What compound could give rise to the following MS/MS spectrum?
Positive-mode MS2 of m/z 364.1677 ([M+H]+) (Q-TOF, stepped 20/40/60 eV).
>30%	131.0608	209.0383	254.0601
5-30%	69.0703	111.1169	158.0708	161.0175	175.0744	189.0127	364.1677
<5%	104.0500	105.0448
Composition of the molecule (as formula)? C18H25N3O3S
Which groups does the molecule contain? amide; aniline nitrogen; nitrile; sulfonamide; benzene ring; long alkyl chain
Identify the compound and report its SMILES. CS(=O)(=O)N(CC(=O)NC1CCCCCCC1)c1cccc(C#N)c1
Give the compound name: 2-[N-(3-cyanophenyl)methanesulfonamido]-N-cyclooctylacetamide
